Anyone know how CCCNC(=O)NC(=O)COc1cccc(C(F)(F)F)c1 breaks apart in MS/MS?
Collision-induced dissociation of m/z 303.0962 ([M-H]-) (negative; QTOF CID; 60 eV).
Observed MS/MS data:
moz: [73.008,93.015,113.021,120.026,121.010,141.016,160.038,161.022]
relInt: [12,7,2,10,30,19,38,100]
CCS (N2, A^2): 170.5
